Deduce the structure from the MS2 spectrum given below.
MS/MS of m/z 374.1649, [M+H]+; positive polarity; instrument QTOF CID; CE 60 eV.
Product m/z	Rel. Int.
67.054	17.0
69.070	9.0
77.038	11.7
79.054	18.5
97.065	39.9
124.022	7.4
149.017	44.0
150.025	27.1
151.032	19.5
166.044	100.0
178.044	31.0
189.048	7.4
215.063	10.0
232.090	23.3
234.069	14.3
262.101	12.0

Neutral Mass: 373.1572
Precursor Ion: C18H24N5O2S+
Formula: C18H23N5O2S
Smiles: Cc1cc2c(NC(c3nc(C(C)C)no3)C3CCOCC3)ncnc2s1
